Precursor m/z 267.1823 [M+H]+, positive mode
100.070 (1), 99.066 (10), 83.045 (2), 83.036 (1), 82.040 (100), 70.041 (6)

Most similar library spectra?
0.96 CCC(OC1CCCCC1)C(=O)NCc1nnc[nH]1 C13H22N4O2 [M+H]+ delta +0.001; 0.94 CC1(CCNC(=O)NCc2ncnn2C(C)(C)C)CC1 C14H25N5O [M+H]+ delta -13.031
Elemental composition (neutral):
C13H22N4O2
Label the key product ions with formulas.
99.066 C3H7N4+, 82.040 C3H4N3+, 70.041 C2H4N3+
Which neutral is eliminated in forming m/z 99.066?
C10H16O2
DBE:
5
Q: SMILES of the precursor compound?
CC(OC1CCCCCC1)C(=O)NCc1nnc[nH]1
Which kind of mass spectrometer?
Bruker timsTOF Pro 2
Energy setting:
60 eV
CCS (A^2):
169.3
